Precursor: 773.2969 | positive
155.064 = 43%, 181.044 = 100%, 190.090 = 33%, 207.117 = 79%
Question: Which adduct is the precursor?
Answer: [2M+H]+
Question: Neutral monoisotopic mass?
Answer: 386.1446
Question: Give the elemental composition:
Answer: C16H26N4O3S2
Question: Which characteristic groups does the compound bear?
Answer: sulfonamide; urea; piperidine; thiazole
Question: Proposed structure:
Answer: CCCS(=O)(=O)N1CCC(NC(=O)Nc2nc3c(s2)CCCC3)CC1
Question: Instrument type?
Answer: Bruker timsTOF Pro 2
Question: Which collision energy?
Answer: 60 eV
Question: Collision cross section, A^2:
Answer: 276.3
